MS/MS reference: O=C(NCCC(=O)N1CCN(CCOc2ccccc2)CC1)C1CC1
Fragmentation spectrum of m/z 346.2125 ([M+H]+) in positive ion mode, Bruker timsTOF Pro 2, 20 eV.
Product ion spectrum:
above 30% of base peak: 346.213 [C19H28N3O3+] / 207.150 [C12H19N2O+]
5-30%: 140.071 [C7H10NO2+] / 261.160 [C15H21N2O2+]
below 5%: 278.187 [C15H24N3O2+] / 98.061 [C5H8NO+]
CCS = 180.9
